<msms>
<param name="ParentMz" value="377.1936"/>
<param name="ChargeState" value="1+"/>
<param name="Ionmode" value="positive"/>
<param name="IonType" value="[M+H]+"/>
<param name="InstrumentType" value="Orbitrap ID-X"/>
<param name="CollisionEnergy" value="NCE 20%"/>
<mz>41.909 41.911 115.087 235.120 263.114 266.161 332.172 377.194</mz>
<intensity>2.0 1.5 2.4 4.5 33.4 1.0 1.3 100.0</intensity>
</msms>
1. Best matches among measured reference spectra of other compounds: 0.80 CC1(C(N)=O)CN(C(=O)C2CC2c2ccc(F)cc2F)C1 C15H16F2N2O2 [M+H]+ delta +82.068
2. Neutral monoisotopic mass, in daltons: 376.1859
3. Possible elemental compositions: C17H24N6O4 (+1.1 ppm), C14H25FN6O5 (-1.9 ppm), C20H23F3N4 (-3.1 ppm); 36 CHNOPSFCl formulas within 5 ppm
4. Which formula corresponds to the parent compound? C17H24N6O4
5. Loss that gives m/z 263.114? C5H10N2O
6. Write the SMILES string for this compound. N(C(=O)C1CCC(=O)N1)C(Cc1cncn1C)C(=O)N1CCCC1C(N)=O
